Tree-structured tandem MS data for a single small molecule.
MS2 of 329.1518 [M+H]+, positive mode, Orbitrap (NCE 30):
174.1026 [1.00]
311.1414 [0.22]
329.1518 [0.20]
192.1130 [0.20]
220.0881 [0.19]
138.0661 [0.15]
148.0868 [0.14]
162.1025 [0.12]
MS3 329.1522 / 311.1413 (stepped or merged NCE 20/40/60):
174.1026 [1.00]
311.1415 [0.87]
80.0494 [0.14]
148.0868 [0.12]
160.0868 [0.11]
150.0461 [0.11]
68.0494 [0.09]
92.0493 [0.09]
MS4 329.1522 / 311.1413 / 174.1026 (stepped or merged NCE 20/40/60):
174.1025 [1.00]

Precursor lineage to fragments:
C16H18FN6O+, minus H2O gives C16H16FN6+, minus C6H4FN3 gives C10H12N3+
Which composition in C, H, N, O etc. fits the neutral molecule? C16H17FN6O
Structure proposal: N#Cc1cnc(NCC2CCC(c3nc(C4CC4)n[nH]3)O2)c(F)c1
